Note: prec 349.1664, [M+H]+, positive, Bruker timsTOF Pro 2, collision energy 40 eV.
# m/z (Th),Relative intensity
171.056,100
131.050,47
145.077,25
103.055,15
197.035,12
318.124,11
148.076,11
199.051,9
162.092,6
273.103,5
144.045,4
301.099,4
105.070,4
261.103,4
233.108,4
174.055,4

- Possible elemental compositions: C20H20N4O2 (+1.4 ppm), C10H26FN4O6P (+5.0 ppm), C15H18F2N8 (-9.0 ppm), C17H21F5N2 (-9.7 ppm); 62 CHNOPSFCl formulas within 10 ppm
- Best-fit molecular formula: C20H20N4O2
- Which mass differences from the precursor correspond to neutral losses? CH5N (methylamine) to 318.124
- Annotated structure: CNC(=O)c1cccc(CCNC(=O)c2c[nH]nc2-c2ccccc2)c1
